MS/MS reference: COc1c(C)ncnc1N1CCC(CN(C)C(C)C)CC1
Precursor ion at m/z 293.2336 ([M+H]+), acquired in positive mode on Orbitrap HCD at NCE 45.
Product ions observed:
HIGH [>30%]: 152.081 [C7H10N3O+], 220.144 [C12H18N3O+]
MID [5-30%]: 44.049 [C2H6N+], 69.070 [C5H9+], 86.096 [C5H12N+], 110.096 [C7H12N+], 112.112 [C7H14N+], 138.066 [C6H8N3O+], 154.159 [C10H20N+], 166.097 [C8H12N3O+], 176.082 [C9H10N3O+], 190.097 [C10H12N3O+], 192.113 [C10H14N3O+], 205.121 [C11H15N3O+], 235.155 [C12H19N4O+], 293.234 [C16H29N4O+]
